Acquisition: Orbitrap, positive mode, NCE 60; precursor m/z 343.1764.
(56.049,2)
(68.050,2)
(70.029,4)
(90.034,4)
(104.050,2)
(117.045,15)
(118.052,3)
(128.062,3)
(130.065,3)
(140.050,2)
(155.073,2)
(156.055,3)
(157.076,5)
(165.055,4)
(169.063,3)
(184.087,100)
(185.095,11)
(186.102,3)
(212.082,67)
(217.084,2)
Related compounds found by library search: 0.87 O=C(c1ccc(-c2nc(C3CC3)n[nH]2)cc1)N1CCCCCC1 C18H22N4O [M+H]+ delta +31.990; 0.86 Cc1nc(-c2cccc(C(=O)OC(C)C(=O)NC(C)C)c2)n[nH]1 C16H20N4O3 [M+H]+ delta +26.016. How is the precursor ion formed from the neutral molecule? [M+H]+. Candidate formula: C18H22N4O3. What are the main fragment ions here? 212.082 C12H10N3O+; 185.095 C11H11N3+; 184.087 C11H10N3+; 90.034 C6H4N+; 70.029 C3H4NO+. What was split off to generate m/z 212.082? C6H13NO2. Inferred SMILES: c1cc(C(=O)N2CCOCC2CCO)ccc1-c1n[nH]c(C2CC2)n1.
